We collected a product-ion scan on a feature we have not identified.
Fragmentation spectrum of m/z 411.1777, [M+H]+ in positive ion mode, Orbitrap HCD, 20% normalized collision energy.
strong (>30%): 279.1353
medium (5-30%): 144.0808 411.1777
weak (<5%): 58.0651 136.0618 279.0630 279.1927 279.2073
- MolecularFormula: C20H22N6O4
- Any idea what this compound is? A2AR-agonist-1
- Structure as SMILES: OCC1OC(n2cnc3c(NCCc4c[nH]c5ccccc45)ncnc32)C(O)C1O
